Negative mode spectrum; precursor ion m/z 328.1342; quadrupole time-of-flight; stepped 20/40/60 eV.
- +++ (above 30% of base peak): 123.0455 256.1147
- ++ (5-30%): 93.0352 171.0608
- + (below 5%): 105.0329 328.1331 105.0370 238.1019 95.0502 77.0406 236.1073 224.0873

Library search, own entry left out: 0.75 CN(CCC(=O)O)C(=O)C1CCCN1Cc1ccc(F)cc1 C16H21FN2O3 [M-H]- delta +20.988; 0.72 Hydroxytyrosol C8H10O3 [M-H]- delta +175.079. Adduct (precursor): [M-H]-. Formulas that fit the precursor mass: C15H19N7S (-2.4 ppm), C19H20FNO3 (-3.8 ppm), C20H18F3N (+7.1 ppm), C16H21F2NO4 (-7.3 ppm), C14H20FN3O5 (+8.4 ppm); 48 CHNOPSFCl formulas within 10 ppm. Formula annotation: C19H20FNO3. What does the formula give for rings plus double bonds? 10. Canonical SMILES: CC(Oc1cccc(CO)c1)C(=O)NC1(c2ccc(F)cc2)CC1. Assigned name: N-[1-(4-fluorophenyl)cyclopropyl]-2-[3-(hydroxymethyl)phenoxy]propanamide.
